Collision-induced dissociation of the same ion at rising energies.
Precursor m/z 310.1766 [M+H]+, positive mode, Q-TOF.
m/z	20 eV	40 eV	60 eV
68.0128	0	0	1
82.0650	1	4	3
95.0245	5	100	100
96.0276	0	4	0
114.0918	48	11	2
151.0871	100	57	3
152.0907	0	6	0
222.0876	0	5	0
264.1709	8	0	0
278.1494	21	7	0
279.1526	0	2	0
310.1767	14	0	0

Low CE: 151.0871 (C8H11N2O+) most intense. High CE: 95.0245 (C4H3N2O+) most intense.
Determine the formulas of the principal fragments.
278.1494 C14H20N3O3+; 151.0871 C8H11N2O+; 114.0918 C6H12NO+; 95.0245 C4H3N2O+
So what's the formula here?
C15H23N3O4
Name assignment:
2-(methoxymethyl)-1-[1-(2-methylpropyl)-1H-pyrazole-4-carbonyl]pyrrolidine-2-carboxylic acid
What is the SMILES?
COCC1(C(=O)O)CCCN1C(=O)c1cnn(CC(C)C)c1
